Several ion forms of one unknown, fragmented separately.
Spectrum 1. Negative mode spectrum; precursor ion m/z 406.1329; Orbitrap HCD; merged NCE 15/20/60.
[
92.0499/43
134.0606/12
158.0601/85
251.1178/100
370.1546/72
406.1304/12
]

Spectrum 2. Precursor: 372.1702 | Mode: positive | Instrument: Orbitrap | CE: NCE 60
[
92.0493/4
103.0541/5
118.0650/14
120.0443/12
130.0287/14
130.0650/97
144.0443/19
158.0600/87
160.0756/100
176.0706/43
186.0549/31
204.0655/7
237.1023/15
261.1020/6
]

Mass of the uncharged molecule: 371.1635 from 406.1329 as [M+Cl]-; 371.1629 from 372.1702 as [M+H]+.
1. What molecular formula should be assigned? C23H21N3O2
2. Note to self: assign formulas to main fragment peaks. from the [M+H]+ precursor, 186.0549 C11H8NO2+, 160.0756 C10H10NO+, 158.0600 C10H8NO+, 144.0443 C9H6NO+, 130.0650 C9H8N+
3. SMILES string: CC1(CC(=O)Nc2ccccc2)Nc2ccccc2C(=O)N1c1ccccc1
4. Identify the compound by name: 2-(2-Methyl-4-oxo-3-phenyl-1,2,3,4-tetrahydro-2-quinazolinyl)-N-phenylacetamide
